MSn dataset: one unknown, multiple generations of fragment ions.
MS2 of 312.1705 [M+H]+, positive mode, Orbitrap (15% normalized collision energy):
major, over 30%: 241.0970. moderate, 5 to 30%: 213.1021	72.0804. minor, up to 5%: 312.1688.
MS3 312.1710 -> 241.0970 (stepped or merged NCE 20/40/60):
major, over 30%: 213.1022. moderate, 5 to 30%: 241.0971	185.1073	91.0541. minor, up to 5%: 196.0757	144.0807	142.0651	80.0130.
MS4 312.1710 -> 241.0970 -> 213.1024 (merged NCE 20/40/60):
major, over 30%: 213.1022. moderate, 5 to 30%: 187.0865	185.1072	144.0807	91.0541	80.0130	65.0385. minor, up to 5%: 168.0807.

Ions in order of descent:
C18H22N3O2+ -(C4H9N)-> C14H13N2O2+ -(CO)-> C13H13N2O+
Predicted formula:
C18H21N3O2
Candidate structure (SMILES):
Cc1ccc(-c2ccc(=O)n(C(C)C(=O)N3CCCC3)n2)cc1
